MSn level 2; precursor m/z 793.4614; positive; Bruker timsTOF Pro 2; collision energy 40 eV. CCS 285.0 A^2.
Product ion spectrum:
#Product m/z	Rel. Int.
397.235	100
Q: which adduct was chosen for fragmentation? [2M+H]+
Which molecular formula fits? C21H28N6O2
Looking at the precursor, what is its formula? C42H57N12O4+
How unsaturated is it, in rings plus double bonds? 11
